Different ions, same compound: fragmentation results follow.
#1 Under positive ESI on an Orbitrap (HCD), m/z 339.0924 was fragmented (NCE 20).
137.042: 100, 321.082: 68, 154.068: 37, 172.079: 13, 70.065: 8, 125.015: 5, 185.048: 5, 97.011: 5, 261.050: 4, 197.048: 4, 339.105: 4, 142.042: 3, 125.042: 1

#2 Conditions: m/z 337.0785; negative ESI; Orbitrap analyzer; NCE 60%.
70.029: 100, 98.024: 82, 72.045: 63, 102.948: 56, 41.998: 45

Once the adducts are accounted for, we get 338.0851 from 339.0924 as [M+H]+, 338.0858 from 337.0785 as [M-H]-.
Formula	C16H19ClN2O2S
Fragments	from the [M+H]+ precursor, 321.082 C16H18ClN2OS+; 172.079 C8H14NOS+; 154.068 C8H12NS+; 137.042 C8H9S+; 70.065 C4H8N+
Smiles	C(C)(O)(CNC(=O)NCc1ccc(Cl)cc1)Cc1ccsc1
